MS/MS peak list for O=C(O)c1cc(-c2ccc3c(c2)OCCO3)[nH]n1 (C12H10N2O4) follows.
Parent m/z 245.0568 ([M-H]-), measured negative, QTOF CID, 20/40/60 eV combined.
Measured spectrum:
peaks = {201.067: (1.00, "C11H9N2O2-"), 173.036: (0.11, "C9H5N2O2-"), 146.025: 0.08, 160.040: 0.04, 145.040: (0.03, "C8H5N2O-"), 245.056: (0.03, "C12H9N2O4-"), 118.030: 0.03, 106.030: 0.02}
